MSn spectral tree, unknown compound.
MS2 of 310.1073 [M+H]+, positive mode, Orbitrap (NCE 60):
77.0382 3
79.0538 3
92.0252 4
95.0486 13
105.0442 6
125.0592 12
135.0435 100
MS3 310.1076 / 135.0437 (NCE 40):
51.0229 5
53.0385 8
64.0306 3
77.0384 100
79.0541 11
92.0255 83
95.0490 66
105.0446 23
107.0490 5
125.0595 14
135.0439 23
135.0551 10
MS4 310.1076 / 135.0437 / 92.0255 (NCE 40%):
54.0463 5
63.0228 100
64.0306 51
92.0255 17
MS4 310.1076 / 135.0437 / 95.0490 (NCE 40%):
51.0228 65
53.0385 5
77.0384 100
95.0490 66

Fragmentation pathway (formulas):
C18H16NO4+, minus C10H9NO2 gives C8H7O2+, minus C2H3O gives C6H4O+
C18H16NO4+, minus C10H9NO2 gives C8H7O2+, minus C2O gives C6H7O+
Formula: C18H15NO4
Smiles: COc1ccc(C(=O)Oc2cc(=O)n(C)c3ccccc23)cc1
